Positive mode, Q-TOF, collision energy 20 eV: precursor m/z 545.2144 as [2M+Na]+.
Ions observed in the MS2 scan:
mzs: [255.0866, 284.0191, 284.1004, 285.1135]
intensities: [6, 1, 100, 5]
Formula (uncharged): C13H15N3O3. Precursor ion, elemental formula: C26H30N6NaO6+. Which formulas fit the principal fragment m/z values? 284.1004 C13H15N3NaO3+.
